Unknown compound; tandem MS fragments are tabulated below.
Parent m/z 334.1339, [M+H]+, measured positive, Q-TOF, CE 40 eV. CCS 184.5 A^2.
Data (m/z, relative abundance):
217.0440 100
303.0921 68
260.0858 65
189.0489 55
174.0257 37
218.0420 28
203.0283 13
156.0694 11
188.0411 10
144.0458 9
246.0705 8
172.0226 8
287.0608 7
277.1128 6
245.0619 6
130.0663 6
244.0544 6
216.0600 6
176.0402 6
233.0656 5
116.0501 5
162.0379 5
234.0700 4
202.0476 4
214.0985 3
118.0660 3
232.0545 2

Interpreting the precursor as [M+H]+ gives M = 334.1339 - 1.0073, i.e. 333.1266 Da.
How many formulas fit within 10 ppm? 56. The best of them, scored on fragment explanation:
C9H18F3N5O5 +1.9 ppm, 80%
C15H19N5O2S +2.0 ppm, 84%
C14H21ClFN3O3 +3.2 ppm, 74%
C9H22Cl2FN7O +5.8 ppm, 54%
C8H22ClFN7O2P +6.3 ppm, 64%
Fragments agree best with C15H19N5O2S, which has 9 rings plus double bonds and a +2.0 ppm error.
Subformula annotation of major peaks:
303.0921 C14H15N4O2S+, loss of methylamine (CH5N)
260.0858 C13H14N3OS+, loss of C2H6N2O
217.0440 C11H9N2OS+, loss of C4H11N3O
203.0283 C10H7N2OS+, loss of C5H13N3O
189.0489 C10H9N2S+, loss of C5H11N3O2
174.0257 C9H6N2S+, loss of C6H14N3O2
156.0694 C10H8N2+, loss of C5H12N3O2S
Annotation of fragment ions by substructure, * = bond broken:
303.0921 *C(=O)NCCNC(=O)c1cccc(-n2ccnc2SC)c1
260.0858 *CCNC(=O)c1cccc(-n2ccnc2SC)c1
217.0440 *C(=O)c1cccc(-n2ccnc2SC)c1
203.0283 *Sc1nccn1-c1cccc(C(*)=O)c1
The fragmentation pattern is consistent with CNC(=O)NCCNC(=O)c1cccc(-n2ccnc2SC)c1, formula C15H19N5O2S.
